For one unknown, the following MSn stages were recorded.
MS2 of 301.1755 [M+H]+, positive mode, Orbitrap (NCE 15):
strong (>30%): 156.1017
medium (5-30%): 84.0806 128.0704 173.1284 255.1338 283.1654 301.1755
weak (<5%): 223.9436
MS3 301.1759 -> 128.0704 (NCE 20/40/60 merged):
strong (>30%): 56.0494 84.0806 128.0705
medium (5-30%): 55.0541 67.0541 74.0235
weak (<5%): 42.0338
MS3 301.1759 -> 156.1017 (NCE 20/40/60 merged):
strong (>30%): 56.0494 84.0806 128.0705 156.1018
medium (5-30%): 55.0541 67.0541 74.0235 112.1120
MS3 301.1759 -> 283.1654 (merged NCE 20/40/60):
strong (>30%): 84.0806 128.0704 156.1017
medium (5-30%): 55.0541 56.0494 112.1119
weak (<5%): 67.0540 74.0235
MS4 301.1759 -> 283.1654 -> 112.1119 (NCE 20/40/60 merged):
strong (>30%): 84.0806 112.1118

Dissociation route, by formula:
C14H25N2O5+ -(C8H15NO3)-> C6H10NO2+
C14H25N2O5+ -(C6H11NO3)-> C8H14NO2+
C14H25N2O5+ -(H2O)-> C14H23N2O4+ -(C7H9NO4)-> C7H14N+
Which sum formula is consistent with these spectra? C14H24N2O5. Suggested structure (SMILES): CCOC(=O)N1CCC(NC(=O)CC(C)CC(=O)O)CC1.
